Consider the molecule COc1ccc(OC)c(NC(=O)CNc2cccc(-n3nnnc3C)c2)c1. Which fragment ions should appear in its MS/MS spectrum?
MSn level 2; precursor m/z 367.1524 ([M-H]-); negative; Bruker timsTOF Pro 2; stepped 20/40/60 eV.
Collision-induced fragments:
tall [> 30 %]: m/z 122.0251 367.1529 [C18H19N6O3-]
medium [5–30 %]: m/z 137.0484 144.0573 [C8H6N3-] 145.0649 149.0120 152.0719 [C8H10NO2-] 158.0725 164.0356 [C8H6NO3-] 324.1326 339.1469
short [≤ 5 %]: m/z 94.0295 131.0616 [C8H7N2-] 156.0566 160.0879 186.0672
